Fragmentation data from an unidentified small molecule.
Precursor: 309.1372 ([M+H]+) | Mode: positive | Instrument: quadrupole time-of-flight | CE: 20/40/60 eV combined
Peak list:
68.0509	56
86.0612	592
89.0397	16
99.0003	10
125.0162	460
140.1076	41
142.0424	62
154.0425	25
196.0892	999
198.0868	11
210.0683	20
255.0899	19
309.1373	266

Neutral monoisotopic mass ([M+H]+): 309.1372 - 1.0073 = 308.1299 Da
Elemental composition C16H21ClN2O2 (+2.5 ppm, RDBE 7), picked from 35 formulas within 10 ppm.
Fragment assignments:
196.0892 C11H15ClN+, loss of C5H7NO2
142.0424 C7H9ClN+, loss of C9H13NO2
140.1076 C8H14NO+, loss of C8H8ClNO
125.0162 C7H6Cl+, loss of C9H16N2O2; chlorobenzyl
86.0612 C4H8NO+, loss of C12H14ClNO
68.0509 C4H6N+, loss of C12H16ClNO2
Fragment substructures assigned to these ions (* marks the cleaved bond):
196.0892 *N(Cc1ccccc1Cl)CC1CC1
142.0424 *N(*)Cc1ccccc1Cl
125.0162 *Cc1ccccc1Cl
86.0612 *C1CC(O)CN1
Structure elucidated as O=C(C1CC(O)CN1)N(Cc1ccccc1Cl)CC1CC1; its formula is C16H21ClN2O2.
Spatial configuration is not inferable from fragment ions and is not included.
